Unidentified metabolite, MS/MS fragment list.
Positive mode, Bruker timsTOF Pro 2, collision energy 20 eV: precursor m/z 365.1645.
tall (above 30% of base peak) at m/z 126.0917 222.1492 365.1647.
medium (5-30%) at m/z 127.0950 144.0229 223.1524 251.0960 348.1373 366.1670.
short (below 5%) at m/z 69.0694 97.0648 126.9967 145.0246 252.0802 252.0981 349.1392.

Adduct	[M+H]+
Formula	C17H24N4O3S
Smiles	NC(=O)c1cnc(NC(=O)C2CCC(NC(=O)C3CCCC3)CC2)s1
